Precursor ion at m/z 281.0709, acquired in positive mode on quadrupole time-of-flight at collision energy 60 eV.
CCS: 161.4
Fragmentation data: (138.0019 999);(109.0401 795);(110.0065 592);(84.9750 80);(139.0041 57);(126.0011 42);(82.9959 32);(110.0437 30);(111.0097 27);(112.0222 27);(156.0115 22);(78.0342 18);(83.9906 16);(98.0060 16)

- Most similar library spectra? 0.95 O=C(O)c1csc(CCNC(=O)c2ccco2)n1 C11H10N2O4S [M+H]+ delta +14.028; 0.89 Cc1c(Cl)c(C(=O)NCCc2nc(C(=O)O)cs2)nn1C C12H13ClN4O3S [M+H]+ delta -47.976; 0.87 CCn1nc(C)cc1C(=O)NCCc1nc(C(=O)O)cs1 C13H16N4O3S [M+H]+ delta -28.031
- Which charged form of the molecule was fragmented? [M+H]+
- Proposed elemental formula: C11H12N4O3S
- Top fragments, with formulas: 138.0019 C6H4NOS+; 110.0065 C5H4NS+; 109.0401 C5H5N2O+
- Predicted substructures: carboxylic acid; amide; pyrazole; thiazole
- SMILES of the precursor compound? C(Cc1nc(C(=O)O)cs1)NC(=O)c1cc(C)[nH]n1
